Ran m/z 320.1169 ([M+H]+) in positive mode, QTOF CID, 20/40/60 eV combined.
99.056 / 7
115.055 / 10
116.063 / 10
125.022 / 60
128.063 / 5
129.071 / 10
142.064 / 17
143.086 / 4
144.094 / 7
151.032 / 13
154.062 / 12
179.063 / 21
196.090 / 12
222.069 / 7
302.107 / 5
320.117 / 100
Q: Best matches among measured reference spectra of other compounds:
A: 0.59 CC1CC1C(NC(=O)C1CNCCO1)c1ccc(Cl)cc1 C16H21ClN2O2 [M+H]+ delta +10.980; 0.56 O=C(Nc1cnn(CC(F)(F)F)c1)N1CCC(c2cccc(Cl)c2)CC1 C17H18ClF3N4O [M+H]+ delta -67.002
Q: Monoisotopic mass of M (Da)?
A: 319.1088
Q: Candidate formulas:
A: C8H20Cl2FN7O (+1.8 ppm), C9H17F4N5OS (+2.0 ppm), C16H18ClN3O2 (+2.7 ppm), C9H15ClFN9O (+7.6 ppm); 55 CHNOPSFCl formulas within 10 ppm
Q: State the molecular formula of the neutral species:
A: C16H18ClN3O2
Q: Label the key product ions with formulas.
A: 196.090 C11H15ClN+, 179.063 C11H12Cl+, 151.032 C9H8Cl+, 144.094 C11H12+, 129.071 C10H9+, 125.022 C4H3N3O2+, 116.063 C9H8+, 115.055 C9H7+
Q: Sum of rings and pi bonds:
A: 9
Q: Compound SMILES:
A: Cc1nnc(CC(=O)N2CCCCC2c2cccc(Cl)c2)o1
